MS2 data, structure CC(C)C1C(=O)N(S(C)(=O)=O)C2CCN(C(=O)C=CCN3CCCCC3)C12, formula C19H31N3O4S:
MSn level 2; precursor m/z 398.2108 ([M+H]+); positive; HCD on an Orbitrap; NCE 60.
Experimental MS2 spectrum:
67.054:9[C5H7+] 68.049:9[C4H6N+] 84.044:10[C4H6NO+] 84.081:17[C5H10N+] 96.044:100[C5H6NO+] 109.101:9[C8H13+] 124.112:18[C8H14N+] 152.107:22[C9H14NO+]
